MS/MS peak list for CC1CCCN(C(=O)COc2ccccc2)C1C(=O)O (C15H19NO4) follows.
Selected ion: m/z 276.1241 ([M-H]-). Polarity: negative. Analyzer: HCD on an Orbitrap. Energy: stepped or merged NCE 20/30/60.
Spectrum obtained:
> 30 %: 93.0340 | 5–30 %: 133.0290; 142.0868; 276.1243 | ≤ 5 %: 182.0818
